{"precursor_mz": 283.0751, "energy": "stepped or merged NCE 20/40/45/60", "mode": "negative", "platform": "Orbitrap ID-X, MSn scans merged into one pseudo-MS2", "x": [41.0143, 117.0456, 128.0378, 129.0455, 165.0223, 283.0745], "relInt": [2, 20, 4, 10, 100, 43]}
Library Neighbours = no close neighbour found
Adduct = [M-H]-
Formula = C15H13ClN4
Precursor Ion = C15H12ClN4-
Groups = aniline nitrogen, benzene ring, pyrimidine, aryl chloride
Smiles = c1(N)nc(Nc2ccc(C)c(Cl)c2)nc2ccccc12
Name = RPW-24
